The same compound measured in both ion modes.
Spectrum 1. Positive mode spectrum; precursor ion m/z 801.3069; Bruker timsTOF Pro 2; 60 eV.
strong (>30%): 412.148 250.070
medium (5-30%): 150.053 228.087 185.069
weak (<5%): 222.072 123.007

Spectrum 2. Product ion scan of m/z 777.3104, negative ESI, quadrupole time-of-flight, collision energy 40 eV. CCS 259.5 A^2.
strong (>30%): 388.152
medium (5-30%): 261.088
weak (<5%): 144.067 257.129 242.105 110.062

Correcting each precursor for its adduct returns 389.1588 from 801.3069 as [2M+Na]+, 389.1588 from 777.3104 as [2M-H]-.
Formula	C19H23N3O6
Fragments	from the [2M+Na]+ precursor, 412.148 C19H23N3NaO6+, 185.069 C9H10N2NaO+, 150.053 C6H9NNaO2+
Smiles	C(=O)(CCc1nc(-c2ccc(OCC)cc2)no1)N1CCOC(CC(=O)O)C1
Name	2-(4-{3-[3-(4-ethoxyphenyl)-1,2,4-oxadiazol-5-yl]propanoyl}morpholin-2-yl)acetic acid
